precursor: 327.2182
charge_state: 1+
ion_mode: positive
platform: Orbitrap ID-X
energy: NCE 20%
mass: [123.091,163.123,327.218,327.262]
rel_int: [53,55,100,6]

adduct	[M+H]+
formula	C19H26N4O
fragments	163.123 C10H15N2+; 123.091 C7H11N2+
smiles	Cc1n[nH]c(C)c1C(C)CC(=O)N1CCN(c2ccccc2)CC1
